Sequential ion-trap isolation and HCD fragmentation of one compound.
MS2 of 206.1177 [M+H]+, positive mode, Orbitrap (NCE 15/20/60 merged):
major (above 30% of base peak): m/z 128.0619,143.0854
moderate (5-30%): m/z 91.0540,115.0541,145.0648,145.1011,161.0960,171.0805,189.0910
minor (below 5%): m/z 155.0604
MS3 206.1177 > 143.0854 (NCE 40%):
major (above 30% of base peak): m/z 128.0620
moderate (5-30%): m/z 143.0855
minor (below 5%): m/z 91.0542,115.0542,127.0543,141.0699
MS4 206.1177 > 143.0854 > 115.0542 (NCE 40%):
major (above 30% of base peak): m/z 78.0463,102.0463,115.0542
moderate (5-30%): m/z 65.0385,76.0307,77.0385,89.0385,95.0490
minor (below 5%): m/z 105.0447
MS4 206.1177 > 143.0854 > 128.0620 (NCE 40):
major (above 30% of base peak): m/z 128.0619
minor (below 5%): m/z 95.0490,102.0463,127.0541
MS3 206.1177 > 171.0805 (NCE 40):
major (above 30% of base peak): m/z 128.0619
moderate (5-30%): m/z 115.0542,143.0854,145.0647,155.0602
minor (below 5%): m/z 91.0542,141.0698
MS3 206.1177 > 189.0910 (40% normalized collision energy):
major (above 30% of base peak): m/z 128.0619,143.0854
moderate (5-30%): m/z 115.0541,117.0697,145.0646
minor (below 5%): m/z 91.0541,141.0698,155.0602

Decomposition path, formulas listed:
C12H16NO2+ -(CH5NO2)-> C11H11+ -(C2H4)-> C9H7+
C12H16NO2+ -(CH5NO2)-> C11H11+ -(CH3)-> C10H8+
C12H16NO2+ -(H5NO)-> C12H11O+
C12H16NO2+ -(H3N)-> C12H13O2+
What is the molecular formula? C12H15NO2
Into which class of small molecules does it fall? Organic acids and derivatives > Carboxylic acids and derivatives
Give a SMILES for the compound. NC1(C(=O)O)CCCCc2ccccc21
Chemical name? 5-Amino-6,7,8,9-tetrahydro-5H-benzocycloheptene-5-carboxylic acid
